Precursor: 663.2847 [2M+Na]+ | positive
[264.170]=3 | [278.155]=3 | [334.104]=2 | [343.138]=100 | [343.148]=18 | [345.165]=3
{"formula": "C15H20N4O4", "instrument": "Bruker timsTOF Pro 2", "collision_energy": "40 eV", "ccs": "258.2"}
